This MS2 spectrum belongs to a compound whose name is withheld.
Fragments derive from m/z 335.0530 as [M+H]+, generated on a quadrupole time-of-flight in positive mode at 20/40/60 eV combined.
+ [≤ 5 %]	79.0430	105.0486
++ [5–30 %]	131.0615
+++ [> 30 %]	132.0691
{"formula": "C15H14N2O3S2", "smiles": "O=S(Cc1cn2ccccc2n1)c1ccc(S(C)(=O)=O)cc1"}
